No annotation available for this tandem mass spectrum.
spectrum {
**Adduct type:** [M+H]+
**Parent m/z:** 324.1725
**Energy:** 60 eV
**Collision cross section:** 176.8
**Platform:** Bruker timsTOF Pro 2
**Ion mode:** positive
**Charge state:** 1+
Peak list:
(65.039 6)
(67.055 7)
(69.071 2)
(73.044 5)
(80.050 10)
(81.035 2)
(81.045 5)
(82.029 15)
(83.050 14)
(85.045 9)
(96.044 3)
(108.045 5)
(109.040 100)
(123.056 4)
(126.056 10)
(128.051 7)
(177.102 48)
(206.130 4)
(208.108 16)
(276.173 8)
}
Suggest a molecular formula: C16H22FN3O3
Can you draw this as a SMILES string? Cn1nc(C2CCCC2)cc1C(=O)N1CCC(C(F)C(=O)O)C1
